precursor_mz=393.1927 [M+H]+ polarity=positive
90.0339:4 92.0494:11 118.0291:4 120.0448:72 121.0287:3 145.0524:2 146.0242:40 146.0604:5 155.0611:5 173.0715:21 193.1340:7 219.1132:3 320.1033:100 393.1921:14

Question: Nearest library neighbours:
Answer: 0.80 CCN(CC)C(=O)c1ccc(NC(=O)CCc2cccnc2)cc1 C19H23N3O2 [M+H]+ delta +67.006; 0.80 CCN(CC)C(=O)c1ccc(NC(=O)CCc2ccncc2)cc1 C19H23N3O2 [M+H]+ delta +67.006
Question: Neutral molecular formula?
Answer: C22H24N4O3
Question: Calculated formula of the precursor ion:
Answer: C22H25N4O3+
Question: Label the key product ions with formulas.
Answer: 320.1033 C18H14N3O3+; 193.1340 C11H17N2O+; 173.0715 C10H9N2O+; 155.0611 C10H7N2+; 146.0604 C9H8NO+; 146.0242 C8H4NO2+; 120.0448 C7H6NO+; 92.0494 C6H6N+
Question: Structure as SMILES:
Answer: CCN(CC)C(=O)c1ccc(NC(=O)Cc2nn(C)c(=O)c3ccccc23)cc1
Question: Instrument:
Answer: Bruker timsTOF Pro 2
Question: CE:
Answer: stepped 20/40/60 eV
Question: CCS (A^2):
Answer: 185.1
